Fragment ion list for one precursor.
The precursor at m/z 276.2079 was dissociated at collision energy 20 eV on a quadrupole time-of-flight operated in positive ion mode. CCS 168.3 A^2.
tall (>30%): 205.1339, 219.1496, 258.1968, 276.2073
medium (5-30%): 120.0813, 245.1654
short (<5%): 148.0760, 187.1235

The [M+H]+ assignment implies a neutral mass of 276.2079 - 1.0073 = 275.2006 Da.
The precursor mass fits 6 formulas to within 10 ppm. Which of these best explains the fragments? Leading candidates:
C13H26FN3O2 -1.0 ppm, 0%
C16H25N3O +3.1 ppm, 100%
C9H22FN9 +8.7 ppm, 1%
Flag: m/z 258.1968 has no C9H22FN9-derived formula; C16H25N3O gives C16H24N3+.
Top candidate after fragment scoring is C16H25N3O at +3.1 ppm with RDBE 6.
So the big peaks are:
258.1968 C16H24N3+, loss of water (H2O)
245.1654 C15H21N2O+, loss of methylamine (CH5N)
219.1496 C13H19N2O+, loss of C3H7N
205.1339 C12H17N2O+, loss of C4H9N
187.1235 C12H15N2+, loss of C4H11NO
148.0760 C9H10NO+, loss of C7H16N2
120.0813 C8H10N+, loss of C8H16N2O
Structure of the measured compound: (2R,6S)-1,2,6-trimethyl-4-[6-(propan-2-yl)pyridine-2-carbonyl]piperazine, C16H25N3O, C1(C)CN(C(=O)c2cccc(C(C)C)n2)CC(C)N1C.
